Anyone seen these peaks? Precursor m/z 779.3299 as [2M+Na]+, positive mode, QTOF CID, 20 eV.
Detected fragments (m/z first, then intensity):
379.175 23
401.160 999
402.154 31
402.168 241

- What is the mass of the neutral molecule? 378.1692
- Which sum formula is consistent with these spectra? C21H22N4O3
- Ion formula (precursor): C42H44N8NaO6+
- Count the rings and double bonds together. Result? 13
